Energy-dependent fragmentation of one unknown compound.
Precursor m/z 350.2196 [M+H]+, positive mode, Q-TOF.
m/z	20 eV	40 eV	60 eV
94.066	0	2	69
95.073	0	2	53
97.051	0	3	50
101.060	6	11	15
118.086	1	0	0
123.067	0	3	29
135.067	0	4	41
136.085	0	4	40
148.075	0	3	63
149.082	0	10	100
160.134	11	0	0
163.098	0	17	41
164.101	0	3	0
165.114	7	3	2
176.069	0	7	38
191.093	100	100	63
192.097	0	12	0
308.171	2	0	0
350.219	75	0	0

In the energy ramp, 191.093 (C9H11N4O+) starts as the base peak and 149.082 (C7H9N4+) ends as it.
{"formula": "C17H27N5O3", "smiles": "CC1=C(C(=O)NC(C)CCC(=O)OC(C)C)C(C)n2ncnc2N1C"}
